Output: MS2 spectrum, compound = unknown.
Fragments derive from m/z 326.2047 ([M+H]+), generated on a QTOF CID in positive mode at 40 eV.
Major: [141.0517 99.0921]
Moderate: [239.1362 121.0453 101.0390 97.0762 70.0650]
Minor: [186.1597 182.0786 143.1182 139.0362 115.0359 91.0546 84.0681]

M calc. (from [M+H]+): 326.2047 - 1.0073 = 325.1974 Da
The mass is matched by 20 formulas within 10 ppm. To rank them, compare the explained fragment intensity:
C17H25F2N3O +2.6 ppm, 100%
C12H23N9O2 -0.1 ppm, 96%
C12H31N5OS2 +1.3 ppm, 87%
C11H27N5O6 +4.0 ppm, 87%
C17H25F2N3O (+2.6 ppm, RDBE 6) gives the best fit to the product ions.
Candidate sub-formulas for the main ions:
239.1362 C13H17F2N2+, loss of C4H9NO
186.1597 C9H20N3O+, loss of C8H6F2
141.0517 C8H7F2+, loss of C9H19N3O
121.0453 C8H6F+, loss of C9H20FN3O
101.0390 C8H5+, loss of C9H21F2N3O
99.0921 C5H11N2+, loss of C12H15F2NO
97.0762 C5H9N2+, loss of C12H17F2NO
84.0681 C4H8N2+, loss of C13H18F2NO
70.0650 C4H8N+, loss of C13H18F2N2O
Note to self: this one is CC(C)NC(=O)CN1CCN(C(C)c2cccc(F)c2F)CC1, C17H25F2N3O.
